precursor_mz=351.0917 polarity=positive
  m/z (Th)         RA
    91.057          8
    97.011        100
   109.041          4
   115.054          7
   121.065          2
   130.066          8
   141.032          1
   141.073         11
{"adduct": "[M+H-NH3]+", "formula": "C18H17N5O2S", "fragments": "130.066 C9H8N+; 115.054 C9H7+; 97.011 C5H5S+", "name": "(3S)-2-{1-[(thiophen-2-yl)methyl]-1H-1,2,3-triazole-4-carbonyl}-1,2,3,4-tetrahydroisoquinoline-3-carboxamide", "smiles": "NC(=O)C1Cc2ccccc2CN1C(=O)c1cn(Cc2cccs2)nn1", "instrument": "Bruker timsTOF Pro 2", "collision_energy": "60 eV", "ccs": "186.8"}
